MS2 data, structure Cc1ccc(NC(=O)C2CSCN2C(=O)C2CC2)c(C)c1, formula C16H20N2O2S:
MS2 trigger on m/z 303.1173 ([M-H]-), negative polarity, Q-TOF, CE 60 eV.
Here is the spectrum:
mz = { 83.0508, 84.9756, 101.0084, 108.0464, 110.0617, 120.0817, 124.0416, 130.0657 };
intensity = { 84, 100, 6, 3, 40, 28, 5, 4 };
Collision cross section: 175.0
